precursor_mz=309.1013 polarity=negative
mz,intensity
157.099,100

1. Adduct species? [M-H]-
2. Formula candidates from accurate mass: C15H19ClN2O3 (+0.5 ppm), C16H14N4O3 (+6.4 ppm), C8H13F3N8O2 (-9.0 ppm), C10H15N8O2P (+9.7 ppm), C10H16F6N2O2 (-9.7 ppm); 44 CHNOPSFCl formulas within 10 ppm
3. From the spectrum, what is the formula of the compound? C15H19ClN2O3
4. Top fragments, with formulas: 157.099 C7H13N2O2-
5. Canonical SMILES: CC(C(=O)O)N1CCN(C(=O)Cc2ccccc2Cl)CC1
6. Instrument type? Bruker timsTOF Pro 2
7. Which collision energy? 40 eV
8. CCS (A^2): 173.3
